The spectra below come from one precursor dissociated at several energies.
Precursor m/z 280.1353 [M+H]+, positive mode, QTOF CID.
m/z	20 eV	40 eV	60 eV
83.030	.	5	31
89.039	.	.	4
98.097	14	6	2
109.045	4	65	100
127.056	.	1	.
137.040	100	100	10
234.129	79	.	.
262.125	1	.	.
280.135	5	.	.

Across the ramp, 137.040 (C8H6FO+) is the base peak at the low end and 109.045 (C7H6F+) at the high end.
Question: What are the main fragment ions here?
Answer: 234.129 C14H17FNO+; 137.040 C8H6FO+; 109.045 C7H6F+; 98.097 C6H12N+
Question: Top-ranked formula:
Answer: C15H18FNO3
Question: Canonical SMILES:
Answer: Cc1cc(F)cc(C(=O)N2CCCC(C)C2C(=O)O)c1
Question: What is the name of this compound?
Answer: 1-(3-fluoro-5-methylbenzoyl)-3-methylpiperidine-2-carboxylic acid
